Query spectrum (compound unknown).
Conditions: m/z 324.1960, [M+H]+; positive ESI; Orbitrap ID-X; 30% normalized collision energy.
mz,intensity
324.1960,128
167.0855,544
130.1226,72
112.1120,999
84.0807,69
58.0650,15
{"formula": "C21H25NO2", "smiles": "CCN1CCCC(OC(=O)C(c2ccccc2)c2ccccc2)C1", "name": "piperidolate"}
